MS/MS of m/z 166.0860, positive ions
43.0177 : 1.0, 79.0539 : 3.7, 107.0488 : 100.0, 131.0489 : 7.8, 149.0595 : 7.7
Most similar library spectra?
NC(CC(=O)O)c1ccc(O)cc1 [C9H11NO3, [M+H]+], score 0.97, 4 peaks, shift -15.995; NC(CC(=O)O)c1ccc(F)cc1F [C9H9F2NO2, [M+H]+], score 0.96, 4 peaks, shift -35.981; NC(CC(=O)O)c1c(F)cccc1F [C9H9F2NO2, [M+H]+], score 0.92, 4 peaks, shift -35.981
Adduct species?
[M+H]+
Molecular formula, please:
C9H11NO2
What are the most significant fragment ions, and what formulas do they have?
149.0595 C9H9O2+, 131.0489 C9H7O+, 79.0539 C6H7+
Class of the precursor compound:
Organic acids and derivatives > Carboxylic acids and derivatives
Structure, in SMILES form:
NC(CC(=O)O)c1ccccc1
Which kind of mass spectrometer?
Orbitrap ID-X
Collision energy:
NCE 20
